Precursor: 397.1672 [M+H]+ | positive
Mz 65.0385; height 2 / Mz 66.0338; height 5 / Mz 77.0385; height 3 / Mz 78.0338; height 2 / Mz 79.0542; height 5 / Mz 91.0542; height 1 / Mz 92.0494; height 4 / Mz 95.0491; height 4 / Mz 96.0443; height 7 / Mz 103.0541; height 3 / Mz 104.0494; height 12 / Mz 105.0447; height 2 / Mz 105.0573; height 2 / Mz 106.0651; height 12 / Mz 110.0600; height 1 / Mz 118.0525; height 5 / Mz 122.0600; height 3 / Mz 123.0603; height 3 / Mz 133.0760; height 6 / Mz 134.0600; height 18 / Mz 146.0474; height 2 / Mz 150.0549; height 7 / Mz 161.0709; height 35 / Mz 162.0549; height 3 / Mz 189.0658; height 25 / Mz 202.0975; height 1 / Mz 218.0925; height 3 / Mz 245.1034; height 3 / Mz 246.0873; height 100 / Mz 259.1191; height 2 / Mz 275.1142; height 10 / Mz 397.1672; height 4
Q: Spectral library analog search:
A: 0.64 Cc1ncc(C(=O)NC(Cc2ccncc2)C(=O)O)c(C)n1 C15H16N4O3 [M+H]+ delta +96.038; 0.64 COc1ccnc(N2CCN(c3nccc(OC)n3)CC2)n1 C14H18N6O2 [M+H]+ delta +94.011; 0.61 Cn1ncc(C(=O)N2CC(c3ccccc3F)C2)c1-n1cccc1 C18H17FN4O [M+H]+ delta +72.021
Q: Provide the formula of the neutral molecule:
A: C21H21FN4O3
Q: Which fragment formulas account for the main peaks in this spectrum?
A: 275.1142 C13H15N4O3+, 246.0873 C12H12N3O3+, 245.1034 C12H13N4O2+, 189.0658 C10H9N2O2+, 104.0494 C7H6N+, 79.0542 C6H7+, 66.0338 C4H4N+
Q: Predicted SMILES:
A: CCc1c(C(=O)N2CCC2c2cccc(F)c2)cnc2c1c(=O)n(C)c(=O)n2C
Q: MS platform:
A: Orbitrap ID-X, MSn scans merged into one pseudo-MS2
Q: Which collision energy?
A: NCE 20/30/40/60 merged
